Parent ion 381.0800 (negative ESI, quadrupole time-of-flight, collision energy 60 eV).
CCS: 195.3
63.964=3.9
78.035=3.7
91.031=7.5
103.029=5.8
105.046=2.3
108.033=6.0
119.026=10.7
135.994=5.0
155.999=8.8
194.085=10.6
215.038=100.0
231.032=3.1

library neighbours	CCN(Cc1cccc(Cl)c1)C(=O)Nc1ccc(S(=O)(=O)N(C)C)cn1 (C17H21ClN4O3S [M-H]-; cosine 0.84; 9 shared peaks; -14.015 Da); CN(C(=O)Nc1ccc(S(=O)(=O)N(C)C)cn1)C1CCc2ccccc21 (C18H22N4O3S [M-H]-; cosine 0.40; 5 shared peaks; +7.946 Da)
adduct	[M-H]-
formula	C16H19ClN4O3S
fragments	119.026 C6H3N2O-, 103.029 C6H3N2-, 91.031 C5H3N2-
rdbe	9
name	1-[(3-chlorophenyl)methyl]-3-[5-(dimethylsulfamoyl)pyridin-2-yl]-1-methylurea
smiles	CN(Cc1cccc(Cl)c1)C(=O)Nc1ccc(S(=O)(=O)N(C)C)cn1
